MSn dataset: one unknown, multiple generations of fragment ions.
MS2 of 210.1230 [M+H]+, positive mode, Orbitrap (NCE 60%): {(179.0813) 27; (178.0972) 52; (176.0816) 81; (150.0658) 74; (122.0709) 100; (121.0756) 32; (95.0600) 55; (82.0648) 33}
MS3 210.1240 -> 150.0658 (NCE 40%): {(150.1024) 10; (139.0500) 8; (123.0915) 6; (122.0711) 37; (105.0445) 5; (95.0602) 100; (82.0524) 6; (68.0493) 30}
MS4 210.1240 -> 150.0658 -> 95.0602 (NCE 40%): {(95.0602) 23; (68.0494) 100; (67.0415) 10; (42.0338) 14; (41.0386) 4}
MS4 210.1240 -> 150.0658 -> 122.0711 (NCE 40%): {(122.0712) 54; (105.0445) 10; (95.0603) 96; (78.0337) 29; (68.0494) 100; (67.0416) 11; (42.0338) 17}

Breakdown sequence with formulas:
C10H16N3O2+ -(C3H8O)-> C7H8N3O+ -(C2HNO)-> C5H7N2+
C10H16N3O2+ -(C3H8O)-> C7H8N3O+ -(CO)-> C6H8N3+
Formula: C10H15N3O2
Smiles: COC(=O)c1cnc(C2CCNCC2)[nH]1
